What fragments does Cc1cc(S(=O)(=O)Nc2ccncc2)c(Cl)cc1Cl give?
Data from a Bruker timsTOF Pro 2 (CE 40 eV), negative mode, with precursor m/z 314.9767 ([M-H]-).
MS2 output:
strong (>30%): 92.0381 93.0460 179.0613 215.0382
medium (5-30%): 174.9723 251.0156 314.9759
weak (<5%): 279.0005
